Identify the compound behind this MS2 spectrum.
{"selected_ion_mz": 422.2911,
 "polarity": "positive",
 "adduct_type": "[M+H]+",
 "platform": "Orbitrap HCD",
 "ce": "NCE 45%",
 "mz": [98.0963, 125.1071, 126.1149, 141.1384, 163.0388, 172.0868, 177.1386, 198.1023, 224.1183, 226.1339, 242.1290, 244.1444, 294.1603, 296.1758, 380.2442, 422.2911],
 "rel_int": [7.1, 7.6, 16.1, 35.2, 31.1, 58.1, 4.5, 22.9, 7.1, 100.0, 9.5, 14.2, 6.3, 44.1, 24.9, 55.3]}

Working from [M+H]+: M = 422.2911 - 1.0073 = 421.2838 Da.
Of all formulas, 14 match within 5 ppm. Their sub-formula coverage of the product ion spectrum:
C25H35N5O -0.8 ppm, 92%
C17H37ClFN9 -1.5 ppm, 42%
C23H40N3O2P -4.7 ppm, 43%
Going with C25H35N5O here - most fragments fit it, -0.8 ppm off, RDBE 11.
Here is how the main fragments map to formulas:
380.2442 C22H30N5O+, loss of propene (C3H6)
296.1758 C18H22N3O+, loss of C7H14N2
226.1339 C14H16N3+, loss of C11H20N2O
172.0868 C10H10N3+, loss of C15H26N2O
141.1384 C8H17N2+, loss of C17H19N3O
The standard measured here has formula C25H35N5O and structure Cc1nnc(N2CCC(OCC#CCN3CCN(C(C)C)CC3)CC2)c2ccccc12.
